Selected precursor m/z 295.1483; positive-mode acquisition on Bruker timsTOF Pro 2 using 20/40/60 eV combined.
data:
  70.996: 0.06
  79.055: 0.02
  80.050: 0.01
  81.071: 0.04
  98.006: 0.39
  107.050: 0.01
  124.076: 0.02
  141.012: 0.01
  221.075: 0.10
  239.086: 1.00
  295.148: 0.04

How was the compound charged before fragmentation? [M+H]+. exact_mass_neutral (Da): 294.1402. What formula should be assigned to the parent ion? C15H23N2O2S+. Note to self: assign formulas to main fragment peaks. 239.086 C11H15N2O2S+; 221.075 C11H13N2OS+; 98.006 C4H4NS+; 81.071 C6H9+. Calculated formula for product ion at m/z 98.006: C4H4NS+. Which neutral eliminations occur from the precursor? C4H8 (butene) to 239.086. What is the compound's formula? C15H22N2O2S. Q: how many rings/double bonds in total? 6. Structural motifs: ester; tertiary amine; pyrrolidine; thiazole. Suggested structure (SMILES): CC(C)(C)OC(=O)C1CC2CCC1N2Cc1cscn1.
